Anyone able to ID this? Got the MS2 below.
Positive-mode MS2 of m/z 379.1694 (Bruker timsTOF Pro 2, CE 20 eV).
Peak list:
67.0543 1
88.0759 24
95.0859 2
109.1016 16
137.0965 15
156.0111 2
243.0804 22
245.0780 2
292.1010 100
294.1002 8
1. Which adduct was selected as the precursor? [M+H]+
2. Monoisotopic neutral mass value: 378.1613
3. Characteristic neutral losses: C4H9NO (morpholine) to 292.1010
4. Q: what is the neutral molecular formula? C19H26N2O4S
5. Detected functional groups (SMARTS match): amide, sulfonamide, benzene ring, morpholine
6. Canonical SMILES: O=C(CC1CC2CCC1C2)Nc1ccccc1S(=O)(=O)N1CCOCC1
7. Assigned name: 2-{bicyclo[2.2.1]heptan-2-yl}-N-[2-(morpholine-4-sulfonyl)phenyl]acetamide
